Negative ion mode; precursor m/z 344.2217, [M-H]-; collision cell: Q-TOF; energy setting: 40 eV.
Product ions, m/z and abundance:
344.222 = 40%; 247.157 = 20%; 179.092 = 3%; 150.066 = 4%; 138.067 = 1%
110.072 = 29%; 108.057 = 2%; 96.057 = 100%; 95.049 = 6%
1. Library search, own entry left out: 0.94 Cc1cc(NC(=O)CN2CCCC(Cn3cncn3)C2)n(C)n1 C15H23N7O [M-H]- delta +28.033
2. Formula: C17H27N7O
3. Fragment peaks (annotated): 247.157 C13H19N4O-; 110.072 C5H8N3-; 96.057 C4H6N3-
4. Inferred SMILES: C1CC(Cn2nc(C)nc2C)CN(CC(=O)Nc2cc(C)nn2C)C1
